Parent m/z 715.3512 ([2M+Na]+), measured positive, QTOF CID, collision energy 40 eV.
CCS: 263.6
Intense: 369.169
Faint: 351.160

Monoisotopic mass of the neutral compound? 346.1805. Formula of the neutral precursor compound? C18H23FN4O2. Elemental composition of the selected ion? C36H46F2N8NaO4+. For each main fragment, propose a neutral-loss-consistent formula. 369.169 C18H23FN4NaO2+. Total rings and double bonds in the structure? 9.
